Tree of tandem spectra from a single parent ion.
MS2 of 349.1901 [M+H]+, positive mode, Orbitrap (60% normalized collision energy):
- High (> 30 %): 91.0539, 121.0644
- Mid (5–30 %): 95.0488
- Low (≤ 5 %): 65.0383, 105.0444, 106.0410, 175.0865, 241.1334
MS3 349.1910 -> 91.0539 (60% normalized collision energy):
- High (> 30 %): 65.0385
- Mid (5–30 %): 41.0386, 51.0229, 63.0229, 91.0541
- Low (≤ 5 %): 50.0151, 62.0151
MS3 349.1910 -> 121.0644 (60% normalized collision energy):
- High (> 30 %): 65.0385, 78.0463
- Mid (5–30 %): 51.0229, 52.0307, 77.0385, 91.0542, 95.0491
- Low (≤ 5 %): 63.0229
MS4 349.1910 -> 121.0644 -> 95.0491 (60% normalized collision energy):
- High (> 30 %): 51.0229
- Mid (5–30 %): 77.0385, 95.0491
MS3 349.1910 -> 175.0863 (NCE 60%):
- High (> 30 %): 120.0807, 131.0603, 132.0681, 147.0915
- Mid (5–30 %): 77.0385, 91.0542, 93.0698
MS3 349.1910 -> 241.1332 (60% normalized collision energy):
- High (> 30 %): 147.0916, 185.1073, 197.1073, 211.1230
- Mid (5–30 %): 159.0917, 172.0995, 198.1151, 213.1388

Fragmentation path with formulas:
C22H25N2O2+ -(C15H18N2O2)-> C7H7+
C22H25N2O2+ -(C14H16N2O)-> C8H9O+ -(C2H2)-> C6H7O+
C22H25N2O2+ -(C12H14O)-> C10H11N2O+
C22H25N2O2+ -(C7H8O)-> C15H17N2O+
formula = C22H24N2O2
smiles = COc1cccc(CN2C(=O)C3CCCC3=Nc3cc(C)c(C)cc32)c1
